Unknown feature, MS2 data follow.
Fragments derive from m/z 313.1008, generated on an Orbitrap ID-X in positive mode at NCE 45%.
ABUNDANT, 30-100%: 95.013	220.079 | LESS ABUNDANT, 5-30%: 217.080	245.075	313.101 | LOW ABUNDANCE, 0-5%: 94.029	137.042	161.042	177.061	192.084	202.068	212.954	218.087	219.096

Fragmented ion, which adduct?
[M+H]+
Exact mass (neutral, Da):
312.0932
Proposed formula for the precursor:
C17H17N2O2S+
Determine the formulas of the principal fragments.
245.075 C13H13N2OS+; 218.087 C12H14N2S+; 217.080 C12H13N2S+; 95.013 C5H3O2+
Peak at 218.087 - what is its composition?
C12H14N2S+
Which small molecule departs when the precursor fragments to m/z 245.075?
C4H4O
Molecular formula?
C17H16N2O2S
Q: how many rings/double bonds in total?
11
What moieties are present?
benzene ring; furan; thiazole
Structural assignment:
Cc1ccc(-c2c(C)sc(=NC(=O)c3ccco3)n2C)cc1
